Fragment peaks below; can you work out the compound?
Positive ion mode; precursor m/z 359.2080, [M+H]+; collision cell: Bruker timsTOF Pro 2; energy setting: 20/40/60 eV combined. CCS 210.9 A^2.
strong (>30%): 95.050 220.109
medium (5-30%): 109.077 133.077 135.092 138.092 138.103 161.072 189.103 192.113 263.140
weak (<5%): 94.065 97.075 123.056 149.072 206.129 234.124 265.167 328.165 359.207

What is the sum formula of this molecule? C19H26N4O3. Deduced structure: CCN(Cc1occc1C)C(=O)C1CC(=O)N(C)C1c1cnn(C)c1C.
